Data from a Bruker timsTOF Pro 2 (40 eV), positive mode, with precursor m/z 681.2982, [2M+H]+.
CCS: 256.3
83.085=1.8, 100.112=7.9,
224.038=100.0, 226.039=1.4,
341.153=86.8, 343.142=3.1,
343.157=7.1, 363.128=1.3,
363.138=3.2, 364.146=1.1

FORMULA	C16H24N2O4S
SMILES	CC(C)CC(CO)NC(=O)c1ccc(N2CCCS2(=O)=O)cc1
